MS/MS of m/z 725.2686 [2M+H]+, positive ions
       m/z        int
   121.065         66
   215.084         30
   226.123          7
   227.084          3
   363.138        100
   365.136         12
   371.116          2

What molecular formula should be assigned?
C18H22N2O4S
Unsaturation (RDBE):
9
2D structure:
COc1ccccc1CC(=O)Nc1cc(S(=O)(=O)N(C)C)ccc1C
Identity:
N-[5-(dimethylsulfamoyl)-2-methylphenyl]-2-(2-methoxyphenyl)acetamide
Instrument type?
Bruker timsTOF Pro 2
Collision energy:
40 eV
Collision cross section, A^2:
258.2
